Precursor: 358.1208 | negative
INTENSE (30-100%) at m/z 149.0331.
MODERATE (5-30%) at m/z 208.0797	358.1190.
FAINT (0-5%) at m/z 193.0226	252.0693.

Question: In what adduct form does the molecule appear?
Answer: [M-H]-
Question: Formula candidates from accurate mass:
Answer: C16H20F3N3OS (+0.4 ppm), C10H20ClF2N7O3 (-1.0 ppm), C12H24Cl2FN5O2 (-2.9 ppm), C13H27ClFN3OS2 (+3.5 ppm), C18H21ClF3NO (+4.7 ppm); 45 CHNOPSFCl formulas within 5 ppm
Question: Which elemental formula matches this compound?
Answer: C16H20F3N3OS
Question: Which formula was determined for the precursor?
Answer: C16H19F3N3OS-
Question: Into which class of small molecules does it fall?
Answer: Azoles / Pyrazoles
Question: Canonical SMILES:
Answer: CC(C)CC(C)c1sccc1NC(=O)c1cn(C)nc1C(F)(F)F
Question: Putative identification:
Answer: Penthiopyrad
Question: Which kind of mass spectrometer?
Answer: Orbitrap ID-X
Question: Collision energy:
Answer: 30% (normalized)
